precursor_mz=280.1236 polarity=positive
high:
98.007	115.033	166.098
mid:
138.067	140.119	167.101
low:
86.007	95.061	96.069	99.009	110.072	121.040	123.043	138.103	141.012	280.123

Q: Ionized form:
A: [M+H]+
Q: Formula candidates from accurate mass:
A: C9H18FN5O2S (-0.7 ppm), C7H12F3N9 (-1.6 ppm), C12H17N5OS (+3.4 ppm), C9H15F2N5O3 (+7.3 ppm); 22 CHNOPSFCl formulas within 10 ppm
Q: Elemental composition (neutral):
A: C12H17N5OS
Q: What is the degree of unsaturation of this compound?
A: 7
Q: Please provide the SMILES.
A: c1(C)c(NC(=O)NCc2nccs2)c(C)nn1CC
Q: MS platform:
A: Bruker timsTOF Pro 2
Q: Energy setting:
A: 20/40/60 eV combined
